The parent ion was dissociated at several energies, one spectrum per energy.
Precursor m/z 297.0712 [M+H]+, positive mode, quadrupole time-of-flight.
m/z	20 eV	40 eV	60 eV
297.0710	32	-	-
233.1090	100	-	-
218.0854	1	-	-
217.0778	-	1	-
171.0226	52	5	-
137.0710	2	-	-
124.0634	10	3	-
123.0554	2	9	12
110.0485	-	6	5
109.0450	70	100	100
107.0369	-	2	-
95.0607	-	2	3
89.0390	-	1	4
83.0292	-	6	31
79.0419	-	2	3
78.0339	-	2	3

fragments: 171.0226 C6H7N2O2S+, 124.0634 C6H8N2O+, 123.0554 C6H7N2O+, 109.0450 C7H6F+
formula: C13H13FN2O3S
smiles: COc1cccnc1NS(=O)(=O)Cc1cccc(F)c1
